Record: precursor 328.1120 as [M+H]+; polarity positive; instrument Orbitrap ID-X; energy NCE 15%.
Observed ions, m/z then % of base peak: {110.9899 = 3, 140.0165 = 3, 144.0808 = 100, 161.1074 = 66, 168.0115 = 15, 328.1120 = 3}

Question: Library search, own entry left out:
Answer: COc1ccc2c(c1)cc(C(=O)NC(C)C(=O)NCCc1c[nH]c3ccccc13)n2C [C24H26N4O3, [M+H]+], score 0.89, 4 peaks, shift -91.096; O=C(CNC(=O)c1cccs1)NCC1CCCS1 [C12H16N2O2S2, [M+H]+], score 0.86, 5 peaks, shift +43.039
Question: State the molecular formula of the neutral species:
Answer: C17H17N3O2S
Question: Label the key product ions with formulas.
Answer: 168.0115 C7H6NO2S+; 161.1074 C10H13N2+; 144.0808 C10H10N+
Question: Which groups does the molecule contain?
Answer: amide, benzene ring, indole, thiophene
Question: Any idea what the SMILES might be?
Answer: O=C(CNC(=O)c1cccs1)NCCc1c[nH]c2ccccc12
